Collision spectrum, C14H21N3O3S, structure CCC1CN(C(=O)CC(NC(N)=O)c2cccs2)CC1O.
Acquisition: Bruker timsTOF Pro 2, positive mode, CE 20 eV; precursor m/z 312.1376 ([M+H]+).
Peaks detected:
mz,intensity
142.0868,100
252.1057,24
114.0911,7
CCS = 174.9
